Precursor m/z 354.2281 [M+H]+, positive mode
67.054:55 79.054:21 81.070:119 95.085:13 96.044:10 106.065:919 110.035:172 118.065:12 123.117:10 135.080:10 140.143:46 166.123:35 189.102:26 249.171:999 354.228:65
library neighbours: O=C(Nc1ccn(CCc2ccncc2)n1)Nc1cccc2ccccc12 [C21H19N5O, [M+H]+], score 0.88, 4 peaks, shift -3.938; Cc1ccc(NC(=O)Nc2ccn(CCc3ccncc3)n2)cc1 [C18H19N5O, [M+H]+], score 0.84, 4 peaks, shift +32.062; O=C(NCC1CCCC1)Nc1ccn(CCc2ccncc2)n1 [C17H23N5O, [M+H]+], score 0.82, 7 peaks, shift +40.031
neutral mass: 353.2216
formula: C20H27N5O
precursor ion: C20H28N5O+
fragments: 249.171 C13H21N4O+; 166.123 C10H16NO+; 140.143 C9H18N+; 110.035 C4H4N3O+; 106.065 C7H8N+; 81.070 C6H9+; 67.054 C5H7+
smiles: c1cc(NC(=O)N2CCC(C)C3(CCC3)C2)nn1CCc1ccncc1
instrument: Orbitrap ID-X
collision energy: merged NCE 15/20/60
